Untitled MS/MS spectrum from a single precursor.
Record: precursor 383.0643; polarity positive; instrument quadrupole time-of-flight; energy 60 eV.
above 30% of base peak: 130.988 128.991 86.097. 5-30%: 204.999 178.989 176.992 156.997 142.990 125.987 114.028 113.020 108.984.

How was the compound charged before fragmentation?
[M+H]+
Anyone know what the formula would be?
C14H17ClF2N2O4S
What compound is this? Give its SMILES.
O=C(CNS(=O)(=O)c1ccc(OC(F)F)c(Cl)c1)N1CCCCC1
